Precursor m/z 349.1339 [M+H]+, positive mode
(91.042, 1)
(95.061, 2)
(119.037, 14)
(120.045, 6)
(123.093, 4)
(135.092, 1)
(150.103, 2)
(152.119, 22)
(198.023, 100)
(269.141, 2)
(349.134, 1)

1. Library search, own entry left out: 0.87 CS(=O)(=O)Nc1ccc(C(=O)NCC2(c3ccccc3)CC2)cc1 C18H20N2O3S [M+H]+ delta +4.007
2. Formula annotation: C16H20N4O3S
3. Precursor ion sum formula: C16H21N4O3S+
4. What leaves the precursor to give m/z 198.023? C8H13N3
5. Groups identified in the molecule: amide, aniline nitrogen, sulfonamide, benzene ring, piperidine, imidazole
6. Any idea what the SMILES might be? c1(NS(C)(=O)=O)ccc(C(=O)N2CCCC(c3ncc[nH]3)C2)cc1
7. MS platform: Bruker timsTOF Pro 2
8. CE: 40 eV
9. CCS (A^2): 188.1
